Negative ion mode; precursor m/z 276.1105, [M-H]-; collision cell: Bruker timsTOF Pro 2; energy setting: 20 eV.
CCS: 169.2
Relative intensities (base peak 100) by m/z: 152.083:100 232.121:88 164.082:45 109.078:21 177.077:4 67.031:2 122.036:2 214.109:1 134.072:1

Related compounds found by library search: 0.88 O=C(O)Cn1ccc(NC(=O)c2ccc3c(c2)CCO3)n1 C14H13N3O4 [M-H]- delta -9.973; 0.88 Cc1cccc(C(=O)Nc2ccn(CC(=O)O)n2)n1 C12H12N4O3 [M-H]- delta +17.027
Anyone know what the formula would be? C12H15N5O3
Annotate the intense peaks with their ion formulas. 232.121 C11H14N5O-; 152.083 C7H10N3O-; 109.078 C6H9N2-
Functional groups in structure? carboxylic acid, amide, pyrazole
Proposed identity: 2-{3-[5-(propan-2-yl)-1H-pyrazole-3-amido]-1H-pyrazol-1-yl}acetic acid
Suggested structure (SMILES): CC(C)c1cc(C(=O)Nc2ccn(CC(=O)O)n2)n[nH]1
